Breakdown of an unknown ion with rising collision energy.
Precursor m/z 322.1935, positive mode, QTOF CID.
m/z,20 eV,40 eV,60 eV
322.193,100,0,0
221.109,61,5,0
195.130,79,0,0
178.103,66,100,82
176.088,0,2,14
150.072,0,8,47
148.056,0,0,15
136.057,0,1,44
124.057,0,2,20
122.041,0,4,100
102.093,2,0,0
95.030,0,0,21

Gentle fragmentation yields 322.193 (C17H25FN3O2+) as the main ion, while stronger fragmentation makes 122.041 (C7H5FN+) the main ion.
ADDUCT: [M+H]+
FRAGMENTS: 221.109 C12H14FN2O+; 195.130 C11H16FN2+; 178.103 C11H13FN+; 176.088 C11H11FN+; 150.072 C9H9FN+; 148.056 C9H7FN+; 136.057 C8H7FN+; 124.057 C7H7FN+
FORMULA: C17H24FN3O2
SMILES: O=C(NC1CCCN(c2ccccc2F)C1)NC1(C)CCOC1
